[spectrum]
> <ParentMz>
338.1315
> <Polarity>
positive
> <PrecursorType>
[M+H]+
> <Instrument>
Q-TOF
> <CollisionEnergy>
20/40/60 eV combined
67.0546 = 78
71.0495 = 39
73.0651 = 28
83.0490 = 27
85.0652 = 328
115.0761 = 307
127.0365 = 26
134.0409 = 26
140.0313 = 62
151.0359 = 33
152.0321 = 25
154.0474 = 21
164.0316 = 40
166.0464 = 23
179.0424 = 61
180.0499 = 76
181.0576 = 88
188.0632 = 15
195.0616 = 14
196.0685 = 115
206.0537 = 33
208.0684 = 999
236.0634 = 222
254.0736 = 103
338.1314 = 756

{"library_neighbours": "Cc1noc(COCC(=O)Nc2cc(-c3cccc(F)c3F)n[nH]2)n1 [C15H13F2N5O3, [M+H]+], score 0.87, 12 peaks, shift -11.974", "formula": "C16H17F2N3O3", "smiles": "c1(F)cccc(F)c1-c1cc(NC(=O)COCC2CCCO2)n[nH]1"}
